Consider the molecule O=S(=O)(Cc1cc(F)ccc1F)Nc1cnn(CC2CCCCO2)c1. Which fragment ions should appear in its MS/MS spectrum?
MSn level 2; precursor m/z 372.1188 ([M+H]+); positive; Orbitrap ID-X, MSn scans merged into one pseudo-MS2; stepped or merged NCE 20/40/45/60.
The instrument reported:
Mz = 43.018 int = 42 label = C2H3O+
Mz = 81.070 int = 25 label = C6H9+
Mz = 85.065 int = 29 label = C5H9O+
Mz = 96.056 int = 35 label = C4H6N3+
Mz = 101.020 int = 23
Mz = 107.029 int = 23 label = C7H4F+
Mz = 127.035 int = 100 label = C7H5F2+
Mz = 372.118 int = 98 label = C16H20F2N3O3S+
